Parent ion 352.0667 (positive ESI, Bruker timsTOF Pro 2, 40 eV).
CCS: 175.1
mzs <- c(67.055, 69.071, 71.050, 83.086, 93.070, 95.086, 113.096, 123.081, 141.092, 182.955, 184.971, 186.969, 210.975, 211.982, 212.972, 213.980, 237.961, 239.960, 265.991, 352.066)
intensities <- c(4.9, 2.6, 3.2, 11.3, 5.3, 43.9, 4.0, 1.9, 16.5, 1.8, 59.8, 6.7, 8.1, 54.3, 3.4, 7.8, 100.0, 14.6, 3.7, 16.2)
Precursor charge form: [M+H]+. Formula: C15H18BrN3O2. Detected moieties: amide; pyridine; imidazole; aryl bromide. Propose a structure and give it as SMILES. CCC1CC(C(=O)Nc2cnc3c(Br)cccn23)CCO1.
